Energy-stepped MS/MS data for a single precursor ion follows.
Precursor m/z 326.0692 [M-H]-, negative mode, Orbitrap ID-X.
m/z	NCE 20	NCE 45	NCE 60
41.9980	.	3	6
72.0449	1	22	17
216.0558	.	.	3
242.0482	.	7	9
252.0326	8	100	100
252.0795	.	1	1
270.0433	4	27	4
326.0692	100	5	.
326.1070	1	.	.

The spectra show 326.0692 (C17H13ClN3O2-) as the strongest signal at low energy, with 252.0326 (C14H7ClN3-) taking its place at high energy.
1. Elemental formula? C17H14ClN3O2
2. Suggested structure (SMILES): c1(Cl)ccc2[nH]c(=O)c(-c3ccccc3NC(=O)CC)nc2c1
